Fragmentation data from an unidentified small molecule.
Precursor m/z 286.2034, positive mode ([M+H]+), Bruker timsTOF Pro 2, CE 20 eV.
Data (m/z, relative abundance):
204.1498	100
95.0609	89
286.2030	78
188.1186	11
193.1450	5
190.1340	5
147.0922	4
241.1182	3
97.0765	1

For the [M+H]+ case the neutral comes to 286.2034 - 1.0073 = 285.1961 Da.
Accurate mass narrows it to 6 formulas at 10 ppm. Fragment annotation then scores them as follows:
C13H24FN5O -1.3 ppm, 44%
C16H23N5 +2.7 ppm, 99%
C15H28ClN3 -3.7 ppm, 41%
C15H27NO4 +7.4 ppm, 0%
C13H27N5S -9.1 ppm, 44%
Scoring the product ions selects C16H23N5 (mass error +2.7 ppm, RDBE 8).
Annotated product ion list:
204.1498 C12H18N3+, loss of C4H6N2
193.1450 C10H17N4+, loss of C6H7N
190.1340 C11H16N3+, loss of C5H8N2
188.1186 C11H14N3+, loss of C5H10N2
147.0922 C9H11N2+, loss of C7H13N3
95.0609 C5H7N2+, loss of C11H17N3
With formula C16H23N5, the structure that explains the spectrum is CC1CN(Cc2cccnc2)CCN1Cc1nccn1C.
